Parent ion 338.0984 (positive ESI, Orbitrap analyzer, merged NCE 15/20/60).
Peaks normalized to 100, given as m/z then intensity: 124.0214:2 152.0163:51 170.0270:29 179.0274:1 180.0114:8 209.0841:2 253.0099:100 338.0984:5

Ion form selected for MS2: [M+H]+. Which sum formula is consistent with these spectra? C15H19N3O2S2. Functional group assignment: amide; thioether; thiophene; pyrimidine. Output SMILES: Cc1cc2c(=O)n(C)c(SCC(=O)NC3CCCC3)nc2s1.
